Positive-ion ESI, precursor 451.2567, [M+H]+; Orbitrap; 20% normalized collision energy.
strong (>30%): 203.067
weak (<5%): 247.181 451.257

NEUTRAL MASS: 450.2483
FORMULA: C28H32F2N2O
GROUPS: tertiary amine, benzene ring, piperazine, aryl fluoride
SMILES: c1(F)ccc(C(OCCN2CCN(CCCc3ccccc3)CC2)c2ccc(F)cc2)cc1
NAME: Vanoxerine
